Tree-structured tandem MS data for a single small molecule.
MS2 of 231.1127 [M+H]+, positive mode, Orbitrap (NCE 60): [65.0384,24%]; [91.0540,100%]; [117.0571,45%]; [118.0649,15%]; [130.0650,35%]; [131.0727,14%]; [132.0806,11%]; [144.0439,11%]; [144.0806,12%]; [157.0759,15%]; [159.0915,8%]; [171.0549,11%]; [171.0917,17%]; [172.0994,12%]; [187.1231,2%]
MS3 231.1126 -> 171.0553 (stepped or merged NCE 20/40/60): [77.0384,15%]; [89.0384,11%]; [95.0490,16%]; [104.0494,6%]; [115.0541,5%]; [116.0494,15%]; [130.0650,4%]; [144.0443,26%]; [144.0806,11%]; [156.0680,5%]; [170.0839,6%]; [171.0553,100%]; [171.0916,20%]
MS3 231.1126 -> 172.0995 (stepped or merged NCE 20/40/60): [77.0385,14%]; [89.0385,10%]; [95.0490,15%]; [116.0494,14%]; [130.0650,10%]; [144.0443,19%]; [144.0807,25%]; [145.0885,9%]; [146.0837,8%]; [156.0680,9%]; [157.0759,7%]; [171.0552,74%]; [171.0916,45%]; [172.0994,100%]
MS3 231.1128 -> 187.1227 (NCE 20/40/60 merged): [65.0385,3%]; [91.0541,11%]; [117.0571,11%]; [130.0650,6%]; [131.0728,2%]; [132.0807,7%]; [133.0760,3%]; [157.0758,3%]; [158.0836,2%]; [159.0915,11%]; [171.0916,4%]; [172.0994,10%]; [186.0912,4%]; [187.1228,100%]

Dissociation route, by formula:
C13H15N2O2+ -(C3H8O)-> C10H7N2O+
C13H15N2O2+ -(C2H3O2)-> C11H12N2+
C13H15N2O2+ -(CO2)-> C12H15N2+
Question: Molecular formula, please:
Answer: C13H14N2O2
Question: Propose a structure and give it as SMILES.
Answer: C(C)c1c(C(=O)O)cnn1-c1ccccc1C
